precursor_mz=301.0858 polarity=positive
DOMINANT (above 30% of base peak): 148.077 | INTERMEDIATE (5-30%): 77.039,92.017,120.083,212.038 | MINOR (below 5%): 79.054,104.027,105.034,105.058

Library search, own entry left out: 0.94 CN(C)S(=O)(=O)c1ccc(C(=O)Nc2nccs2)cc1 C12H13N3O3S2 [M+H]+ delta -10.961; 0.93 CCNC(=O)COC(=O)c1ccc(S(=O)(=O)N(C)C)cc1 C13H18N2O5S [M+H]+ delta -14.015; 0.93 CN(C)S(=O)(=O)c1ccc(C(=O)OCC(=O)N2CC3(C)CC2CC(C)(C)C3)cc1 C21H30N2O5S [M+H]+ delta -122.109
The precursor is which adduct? [M+H]+
Possible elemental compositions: C18H14F2S (+0.3 ppm), C12H16N2O5S (+1.8 ppm), C7H11F3N6O4 (-2.9 ppm), C9H14F6O4 (-3.7 ppm), C11H19Cl2FN2O2 (-7.5 ppm); 58 CHNOPSFCl formulas within 10 ppm
Empirical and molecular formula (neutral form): C12H16N2O5S
SMILES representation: CC(NC(=O)c1ccc(S(=O)(=O)N(C)C)cc1)C(=O)O
Compound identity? 2-{[4-(dimethylsulfamoyl)phenyl]formamido}propanoic acid
Instrument: Bruker timsTOF Pro 2
Which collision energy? 40 eV
CCS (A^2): 172.3
